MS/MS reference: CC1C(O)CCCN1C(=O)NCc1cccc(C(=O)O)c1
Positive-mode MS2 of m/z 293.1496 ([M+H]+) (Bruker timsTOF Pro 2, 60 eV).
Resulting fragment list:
s (over 30%): 98.0969. m (5 to 30%): 70.0654 / 77.0391 / 79.0549 / 81.0699 / 89.0390 / 107.0496 / 135.0441.
